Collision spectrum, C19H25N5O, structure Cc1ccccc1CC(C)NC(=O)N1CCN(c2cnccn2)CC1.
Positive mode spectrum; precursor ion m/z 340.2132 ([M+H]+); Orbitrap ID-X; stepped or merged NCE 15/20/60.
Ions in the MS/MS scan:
[165.113] 100 "C8H13N4+" | [122.071] 70 "C6H8N3+" | [105.070] 10 "C8H9+" | [95.060] 7 "C5H7N2+" | [148.087] 4 "C8H10N3+" | [340.214] 4 "C19H26N5O+"
[97.039] 3 "C4H5N2O+" | [44.049] 3 "C2H6N+"
